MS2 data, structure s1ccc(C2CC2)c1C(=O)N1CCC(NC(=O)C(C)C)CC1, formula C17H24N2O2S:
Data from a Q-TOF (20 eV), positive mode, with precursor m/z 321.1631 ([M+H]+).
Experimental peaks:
84.0812:5[C5H10N+] 123.0271:15[C7H7S+] 127.0868:2[C6H11N2O+] 151.0220:100[C8H7OS+] 153.0184:6 251.1214:5[C13H19N2OS+] 321.1636:88[C17H25N2O2S+]
CCS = 175.9
